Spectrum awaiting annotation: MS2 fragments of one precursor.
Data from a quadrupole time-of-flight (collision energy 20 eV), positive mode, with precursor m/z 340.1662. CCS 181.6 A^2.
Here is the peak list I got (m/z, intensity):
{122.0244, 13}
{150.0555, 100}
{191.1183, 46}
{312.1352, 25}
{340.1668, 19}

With [M+H]+ as the ion type, we get M = 340.1662 - 1.0073 = 339.1589.
Neutral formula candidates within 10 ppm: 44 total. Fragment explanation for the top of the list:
C19H21N3O3 +1.9 ppm, 100%
C14H22ClN7O +4.4 ppm, 100%
C13H22N7O2P +4.9 ppm, 100%
Tied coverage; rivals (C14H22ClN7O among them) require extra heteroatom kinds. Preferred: C19H21N3O3, +1.9 ppm, RDBE 11.
Candidate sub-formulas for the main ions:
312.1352 C17H18N3O3+, loss of ethylene (C2H4)
191.1183 C11H15N2O+, loss of C8H7NO2
150.0555 C8H8NO2+, loss of C11H14N2O
122.0244 C6H4NO2+, loss of C13H18N2O
Likely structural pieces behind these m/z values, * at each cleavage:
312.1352 *Oc1ncccc1C(=O)N(C)C1CCN(c2ccccc2)C1=O
191.1183 *N(C)C1CCN(c2ccccc2)C1=O
150.0555 *C(=O)c1cccnc1OCC
122.0244 *Oc1ncccc1C(*)=O
Record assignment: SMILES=O=C(c1cccnc1OCC)N(C)C1CCN(c2ccccc2)C1=O; formula=C19H21N3O3
Alternative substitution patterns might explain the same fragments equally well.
